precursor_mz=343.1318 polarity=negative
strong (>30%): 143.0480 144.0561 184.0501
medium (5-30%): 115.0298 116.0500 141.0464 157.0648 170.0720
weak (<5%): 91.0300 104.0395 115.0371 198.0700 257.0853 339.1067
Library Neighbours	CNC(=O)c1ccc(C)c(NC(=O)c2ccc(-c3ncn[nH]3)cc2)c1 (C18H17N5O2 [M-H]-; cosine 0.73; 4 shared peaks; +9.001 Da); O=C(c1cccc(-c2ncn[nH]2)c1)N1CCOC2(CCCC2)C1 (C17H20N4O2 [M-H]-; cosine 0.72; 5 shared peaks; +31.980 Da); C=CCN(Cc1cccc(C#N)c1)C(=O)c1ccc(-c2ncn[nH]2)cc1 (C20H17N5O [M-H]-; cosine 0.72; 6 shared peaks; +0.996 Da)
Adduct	[M-H]-
Formula	C19H16N6O
Rdbe	15
Smiles	Cn1ccnc1-c1cccc(NC(=O)c2cccc(-c3ncn[nH]3)c2)c1
Instrument	Bruker timsTOF Pro 2
Collision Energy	60 eV
Ccs	192.6
